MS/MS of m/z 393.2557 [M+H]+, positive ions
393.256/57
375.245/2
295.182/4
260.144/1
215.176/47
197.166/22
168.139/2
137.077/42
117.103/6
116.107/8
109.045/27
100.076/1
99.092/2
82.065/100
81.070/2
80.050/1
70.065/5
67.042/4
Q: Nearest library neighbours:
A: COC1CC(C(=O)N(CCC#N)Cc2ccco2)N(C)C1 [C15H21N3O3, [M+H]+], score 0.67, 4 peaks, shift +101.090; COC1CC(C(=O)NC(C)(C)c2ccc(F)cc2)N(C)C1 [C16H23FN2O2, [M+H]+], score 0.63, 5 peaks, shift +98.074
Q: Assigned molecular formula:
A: C22H33FN2O3
Q: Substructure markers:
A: 109.045 = fluorobenzyl; 70.065 = pyrrolinium (proline/pyrrolidine immonium)
Q: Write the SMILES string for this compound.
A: CC(C)CCC(=O)NCC1(O)CCN(C(=O)CC(C)(C)c2ccc(F)cc2)C1
Q: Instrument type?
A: Bruker timsTOF Pro 2
Q: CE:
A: 20/40/60 eV combined
Q: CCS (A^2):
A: 200.0
